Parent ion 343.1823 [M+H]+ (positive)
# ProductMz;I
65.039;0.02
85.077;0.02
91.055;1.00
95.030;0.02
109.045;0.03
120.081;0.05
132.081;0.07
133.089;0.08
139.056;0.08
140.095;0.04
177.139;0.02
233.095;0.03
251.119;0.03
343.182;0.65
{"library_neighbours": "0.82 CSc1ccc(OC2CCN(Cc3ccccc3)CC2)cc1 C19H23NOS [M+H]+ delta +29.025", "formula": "C20H23FN2O2", "rdbe": "10", "smiles": "CC(Oc1ccccc1F)C(=O)N1CCN(Cc2ccccc2)CC1", "name": "1-(4-benzylpiperazin-1-yl)-2-(2-fluorophenoxy)propan-1-one", "instrument": "Bruker timsTOF Pro 2", "collision_energy": "20/40/60 eV combined", "ccs": "181.9"}
